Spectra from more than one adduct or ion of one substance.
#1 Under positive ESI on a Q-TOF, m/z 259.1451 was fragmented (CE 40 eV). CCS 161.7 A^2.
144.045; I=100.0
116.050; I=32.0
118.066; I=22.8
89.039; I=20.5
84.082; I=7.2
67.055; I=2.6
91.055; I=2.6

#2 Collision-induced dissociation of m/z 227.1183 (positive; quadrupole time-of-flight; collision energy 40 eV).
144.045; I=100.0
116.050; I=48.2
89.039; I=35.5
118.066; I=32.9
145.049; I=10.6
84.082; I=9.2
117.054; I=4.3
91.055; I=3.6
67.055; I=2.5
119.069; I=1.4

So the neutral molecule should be 258.1378 from 259.1451 as [M+H]+, 258.1372 from 227.1183 as [M+H-CH3OH]+.
formula: C15H18N2O2
fragments: from the [M+H-CH3OH]+ precursor, 144.045 C9H6NO+; 118.066 C8H8N+; 116.050 C8H6N+; 84.082 C5H10N+
smiles: COC1CCCC1NC(=O)c1cc2ccccc2[nH]1
